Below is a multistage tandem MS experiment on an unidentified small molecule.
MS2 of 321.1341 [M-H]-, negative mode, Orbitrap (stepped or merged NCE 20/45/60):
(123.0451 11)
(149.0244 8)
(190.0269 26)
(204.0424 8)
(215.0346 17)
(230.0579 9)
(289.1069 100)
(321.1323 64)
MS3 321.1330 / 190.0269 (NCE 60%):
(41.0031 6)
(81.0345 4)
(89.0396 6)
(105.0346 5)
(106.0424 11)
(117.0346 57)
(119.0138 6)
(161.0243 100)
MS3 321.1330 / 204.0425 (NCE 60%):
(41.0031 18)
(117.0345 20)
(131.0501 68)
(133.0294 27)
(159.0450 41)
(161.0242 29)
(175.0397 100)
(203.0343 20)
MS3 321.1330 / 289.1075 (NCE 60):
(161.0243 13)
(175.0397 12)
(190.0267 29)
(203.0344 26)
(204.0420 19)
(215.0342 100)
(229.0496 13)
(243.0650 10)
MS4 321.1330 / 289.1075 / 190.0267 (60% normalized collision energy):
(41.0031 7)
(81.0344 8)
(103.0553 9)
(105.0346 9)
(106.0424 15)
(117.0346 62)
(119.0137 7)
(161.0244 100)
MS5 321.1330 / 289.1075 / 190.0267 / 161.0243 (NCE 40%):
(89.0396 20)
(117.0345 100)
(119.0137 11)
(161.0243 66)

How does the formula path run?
C17H21O6-, minus CH4O gives C16H17O5-
{"formula": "C17H22O6", "class": "Phenylpropanoids and polyketides / Macrolides and analogues", "smiles": "COC1CCCC(C)OC(=O)Cc2cc(O)cc(O)c2C(=O)C1", "name": "11-beta-methoxycurvularin", "main_family": "Trichocomaceae"}
